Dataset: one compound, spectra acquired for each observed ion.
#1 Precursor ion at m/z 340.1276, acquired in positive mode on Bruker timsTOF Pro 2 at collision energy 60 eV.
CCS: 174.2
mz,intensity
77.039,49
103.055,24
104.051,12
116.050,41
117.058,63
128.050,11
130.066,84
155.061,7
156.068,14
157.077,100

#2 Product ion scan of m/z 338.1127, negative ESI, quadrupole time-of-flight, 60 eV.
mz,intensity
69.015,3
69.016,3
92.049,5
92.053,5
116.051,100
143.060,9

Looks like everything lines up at 339.1203 from 340.1276 as [M+H]+, 339.1200 from 338.1127 as [M-H]- neutral.
Determine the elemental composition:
C16H16F3N3O2
Assign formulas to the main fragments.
from the [M-H]- precursor, 143.060 C9H7N2-
Canonical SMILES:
O=C(O)C1CN(Cc2ccn(-c3ccccc3)n2)CC1C(F)(F)F
What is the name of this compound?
(3S,4S)-1-[(1-phenyl-1H-pyrazol-3-yl)methyl]-4-(trifluoromethyl)pyrrolidine-3-carboxylic acid
